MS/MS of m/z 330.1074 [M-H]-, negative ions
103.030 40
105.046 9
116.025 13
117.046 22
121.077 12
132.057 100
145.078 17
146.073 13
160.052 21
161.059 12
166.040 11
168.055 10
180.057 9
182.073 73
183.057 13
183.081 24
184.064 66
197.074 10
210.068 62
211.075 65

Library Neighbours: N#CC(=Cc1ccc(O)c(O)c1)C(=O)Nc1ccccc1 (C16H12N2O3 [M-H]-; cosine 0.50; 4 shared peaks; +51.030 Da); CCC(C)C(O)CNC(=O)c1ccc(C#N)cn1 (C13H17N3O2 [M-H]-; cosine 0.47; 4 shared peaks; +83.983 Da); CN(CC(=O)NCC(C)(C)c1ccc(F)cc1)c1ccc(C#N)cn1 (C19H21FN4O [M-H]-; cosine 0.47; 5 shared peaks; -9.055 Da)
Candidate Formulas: C14H16F3N3O3 (+0.9 ppm), C18H19FNO2P (+2.8 ppm), C12H18FN5O3S (+9.8 ppm); 58 CHNOPSFCl formulas within 10 ppm
Formula: C14H16F3N3O3
Fragments: 184.064 C11H8N2O-; 146.073 C8H8N3-; 132.057 C7H6N3-; 121.077 C7H9N2-; 117.046 C7H5N2-; 105.046 C6H5N2-; 103.030 C6H3N2-
Rdbe: 7
Smiles: CN(C)c1ccc(C(=O)N2CC(C(=O)O)C(C(F)(F)F)C2)cn1
Instrument: Bruker timsTOF Pro 2
Collision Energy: 60 eV
Ccs: 176.7
